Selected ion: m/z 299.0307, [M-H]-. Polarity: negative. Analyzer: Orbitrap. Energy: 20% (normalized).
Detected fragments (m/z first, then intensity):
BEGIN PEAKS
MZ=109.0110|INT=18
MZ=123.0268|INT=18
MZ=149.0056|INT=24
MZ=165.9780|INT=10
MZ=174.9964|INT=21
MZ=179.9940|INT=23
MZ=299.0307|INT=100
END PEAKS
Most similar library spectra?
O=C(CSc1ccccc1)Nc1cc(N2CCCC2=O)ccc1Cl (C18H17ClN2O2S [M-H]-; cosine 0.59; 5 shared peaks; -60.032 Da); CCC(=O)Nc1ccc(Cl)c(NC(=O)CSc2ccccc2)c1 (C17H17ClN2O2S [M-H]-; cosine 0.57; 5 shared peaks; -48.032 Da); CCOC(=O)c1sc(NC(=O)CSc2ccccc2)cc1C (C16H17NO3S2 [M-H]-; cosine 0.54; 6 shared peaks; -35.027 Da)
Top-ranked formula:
C15H12N2OS2
Mass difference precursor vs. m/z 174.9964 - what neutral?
C7H8S
Anyone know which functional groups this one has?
amide; thioether; benzene ring; thiazole
Which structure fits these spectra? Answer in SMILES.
O=C(CSc1ccccc1)Nc1ccc2scnc2c1
